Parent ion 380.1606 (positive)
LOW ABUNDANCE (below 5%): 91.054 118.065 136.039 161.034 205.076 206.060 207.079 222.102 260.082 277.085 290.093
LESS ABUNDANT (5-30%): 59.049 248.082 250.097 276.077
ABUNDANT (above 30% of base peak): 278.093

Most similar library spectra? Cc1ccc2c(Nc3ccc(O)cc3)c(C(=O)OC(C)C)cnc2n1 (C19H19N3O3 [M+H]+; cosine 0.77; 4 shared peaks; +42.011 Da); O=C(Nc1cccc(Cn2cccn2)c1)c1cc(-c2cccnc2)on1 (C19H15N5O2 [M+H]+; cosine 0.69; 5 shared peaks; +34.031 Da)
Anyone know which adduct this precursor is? [M+H]+
Candidate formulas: C21H21N3O4 (+0.3 ppm), C11H19F2N9O4 (+1.4 ppm), C14H27ClN5O3P (-1.8 ppm); 47 CHNOPSFCl formulas within 5 ppm
Assigned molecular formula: C21H21N3O4
Compound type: Organoheterocyclic compounds > Diazanaphthalenes > Benzodiazines
Structure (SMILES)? C#Cc1cccc(Nc2ncnc3cc(OCCOC)c(OCCO)cc23)c1
MS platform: Orbitrap ID-X
CE: NCE 60
